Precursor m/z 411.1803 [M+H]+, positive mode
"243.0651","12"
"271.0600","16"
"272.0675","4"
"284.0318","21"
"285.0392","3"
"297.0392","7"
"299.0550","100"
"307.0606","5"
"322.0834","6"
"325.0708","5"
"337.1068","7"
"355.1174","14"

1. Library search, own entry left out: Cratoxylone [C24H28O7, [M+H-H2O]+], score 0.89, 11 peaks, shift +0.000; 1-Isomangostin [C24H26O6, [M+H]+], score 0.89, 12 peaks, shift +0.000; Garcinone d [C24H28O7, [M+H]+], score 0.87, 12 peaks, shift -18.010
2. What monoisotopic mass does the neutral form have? 410.1729
3. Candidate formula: C24H26O6
4. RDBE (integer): 12
5. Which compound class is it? Organoheterocyclic compounds / Benzopyrans
6. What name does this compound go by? 3-isomangostin
7. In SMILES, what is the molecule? COc1c(O)cc2oc3cc4c(c(O)c3c(=O)c2c1CC=C(C)C)CCC(C)(C)O4
8. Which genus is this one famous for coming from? Garcinia
9. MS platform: Orbitrap ID-X
10. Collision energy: NCE 60%
